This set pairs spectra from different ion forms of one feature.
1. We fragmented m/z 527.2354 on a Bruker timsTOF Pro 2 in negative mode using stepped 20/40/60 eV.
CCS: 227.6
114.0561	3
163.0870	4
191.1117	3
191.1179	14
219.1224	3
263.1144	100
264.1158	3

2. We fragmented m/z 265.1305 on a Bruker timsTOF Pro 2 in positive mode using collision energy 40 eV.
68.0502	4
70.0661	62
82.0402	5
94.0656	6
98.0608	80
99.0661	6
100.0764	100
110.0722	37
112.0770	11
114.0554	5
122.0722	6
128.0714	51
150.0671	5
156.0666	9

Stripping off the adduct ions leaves 264.1213 from 527.2354 as [2M-H]-, 264.1232 from 265.1305 as [M+H]+.
formula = C12H16N4O3
fragments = from the [M+H]+ precursor, 128.0714 C6H10NO2+; 110.0722 C5H8N3+; 100.0764 C5H10NO+; 98.0608 C5H8NO+; 70.0661 C4H8N+
smiles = O=C(O)C1CCCN1C(=O)Cn1cc(C2CC2)nn1
